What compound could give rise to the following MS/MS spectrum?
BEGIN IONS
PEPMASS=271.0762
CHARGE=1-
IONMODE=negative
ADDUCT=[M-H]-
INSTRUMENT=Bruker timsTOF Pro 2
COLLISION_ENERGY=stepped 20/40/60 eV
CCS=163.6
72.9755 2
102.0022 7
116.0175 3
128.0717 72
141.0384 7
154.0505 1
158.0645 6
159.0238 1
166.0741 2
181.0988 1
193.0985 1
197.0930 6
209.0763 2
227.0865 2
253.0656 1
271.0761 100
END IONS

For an [M-H]- ion, the uncharged species has mass 271.0762 + 1.0073 = 272.0835 Da.
Neutral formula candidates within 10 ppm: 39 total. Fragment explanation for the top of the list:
C11H16N2O4S +1.5 ppm, 100%
C8H17FN2O5S -2.7 ppm, 90%
C6H17ClN6O2S +4.6 ppm, 89%
Preferred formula C11H16N2O4S -- +1.5 ppm, RDBE 5, strongest fragment support.
Here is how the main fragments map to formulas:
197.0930 C9H13N2O3-, loss of C2H2OS
128.0717 C6H10NO2-, loss of C5H5NO2S
102.0022 C3H4NOS-, loss of C8H11NO3
These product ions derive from C1(NC(=O)CN2CSCC2=O)(C(=O)O)CCCC1, molecular formula C11H16N2O4S.
